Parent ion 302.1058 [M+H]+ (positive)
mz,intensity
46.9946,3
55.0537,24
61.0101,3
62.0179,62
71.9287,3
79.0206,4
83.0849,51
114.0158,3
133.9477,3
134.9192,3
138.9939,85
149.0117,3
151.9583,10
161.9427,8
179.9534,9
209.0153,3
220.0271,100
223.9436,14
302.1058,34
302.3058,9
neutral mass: 301.0982
candidate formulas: C16H16ClN3O (+1.1 ppm), C11H21F2NO2S2 (+1.1 ppm), C13H17ClFN3O2 (-2.7 ppm), C10H20FNO6S (-3.4 ppm), C10H17F2NO7 (+4.0 ppm); 18 CHNOPSFCl formulas within 5 ppm
formula: C16H16ClN3O
fragments: 220.0271 C10H7ClN3O+; 83.0849 C6H11+; 55.0537 C4H7+
groups: nitrile; benzene ring; aryl chloride
smiles: N#Cc1nc(-c2ccccc2Cl)oc1NC1CCCCC1
instrument: Orbitrap ID-X
collision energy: 30% (normalized)
